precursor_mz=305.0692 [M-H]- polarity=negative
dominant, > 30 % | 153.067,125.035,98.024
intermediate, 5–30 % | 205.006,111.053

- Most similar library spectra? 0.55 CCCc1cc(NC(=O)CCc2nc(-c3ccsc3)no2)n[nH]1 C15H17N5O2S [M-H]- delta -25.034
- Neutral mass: 306.0771
- Write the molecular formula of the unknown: C15H15ClN2O3
- What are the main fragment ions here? 205.006 C11H6ClO2-, 153.067 C7H9N2O2-, 125.035 C5H5N2O2-, 98.024 C4H4NO2-
- Double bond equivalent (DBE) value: 9
- Which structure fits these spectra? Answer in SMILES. O=C1CC(N(C(=O)Cc2ccc(Cl)cc2)C2CC2)C(=O)N1
- Instrument: Bruker timsTOF Pro 2
- Which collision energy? 40 eV
- Collision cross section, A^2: 171.9
